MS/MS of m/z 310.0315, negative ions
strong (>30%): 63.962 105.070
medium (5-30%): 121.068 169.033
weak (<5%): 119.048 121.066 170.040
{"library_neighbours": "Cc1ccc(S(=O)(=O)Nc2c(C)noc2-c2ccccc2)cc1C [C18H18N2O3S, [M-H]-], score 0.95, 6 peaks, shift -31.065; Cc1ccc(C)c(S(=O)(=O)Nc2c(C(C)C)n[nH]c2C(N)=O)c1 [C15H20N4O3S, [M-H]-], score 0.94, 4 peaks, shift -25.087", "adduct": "[M-H]-", "formula": "C14H14ClNO3S", "fragments": "169.033 C8H9O2S-; 105.070 C8H9-; 63.962 O2S-", "smiles": "Cc1ccc(S(=O)(=O)Nc2cc(Cl)ccc2O)cc1C", "instrument": "Bruker timsTOF Pro 2", "collision_energy": "60 eV", "ccs": "168.1"}
